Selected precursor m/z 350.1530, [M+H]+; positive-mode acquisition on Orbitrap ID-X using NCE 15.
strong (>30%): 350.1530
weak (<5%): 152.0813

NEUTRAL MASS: 349.1460
CANDIDATE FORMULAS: C15H25FNO5P (+0.8 ppm), C17H23N3O3S (-0.8 ppm), C18H24NO4P (+4.1 ppm); 32 CHNOPSFCl formulas within 5 ppm
FORMULA: C17H23N3O3S
SMILES: N(c1cnn(C2CCOC2)c1)S(=O)(=O)c1ccc(C(C)(C)C)cc1
